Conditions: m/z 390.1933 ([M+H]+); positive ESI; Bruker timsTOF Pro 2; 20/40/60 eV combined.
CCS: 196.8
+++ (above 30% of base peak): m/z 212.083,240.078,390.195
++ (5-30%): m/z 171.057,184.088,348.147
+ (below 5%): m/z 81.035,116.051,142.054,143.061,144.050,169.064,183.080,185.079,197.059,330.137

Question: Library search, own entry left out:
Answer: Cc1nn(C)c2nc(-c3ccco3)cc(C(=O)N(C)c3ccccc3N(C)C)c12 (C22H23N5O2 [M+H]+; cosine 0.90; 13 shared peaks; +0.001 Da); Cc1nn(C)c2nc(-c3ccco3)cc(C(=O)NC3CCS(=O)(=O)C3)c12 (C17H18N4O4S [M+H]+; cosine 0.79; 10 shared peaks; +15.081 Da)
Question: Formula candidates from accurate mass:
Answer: C16H29Cl2N7 (-0.3 ppm), C11H28FN7O5S (+0.9 ppm), C18H32Cl2F3N (-0.9 ppm), C20H28N3O3P (-2.1 ppm), C22H23N5O2 (+2.2 ppm); 75 CHNOPSFCl formulas within 10 ppm
Question: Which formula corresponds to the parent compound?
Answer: C22H23N5O2
Question: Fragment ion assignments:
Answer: 348.147 C19H18N5O2+, 240.078 C13H10N3O2+, 212.083 C12H10N3O+, 184.088 C11H10N3+, 116.051 C8H6N+
Question: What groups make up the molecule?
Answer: amide; pyridine; furan; pyrazole
Question: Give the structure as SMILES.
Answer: Cc1nn(C)c2nc(-c3ccco3)cc(C(=O)N(Cc3ccccn3)C(C)C)c12
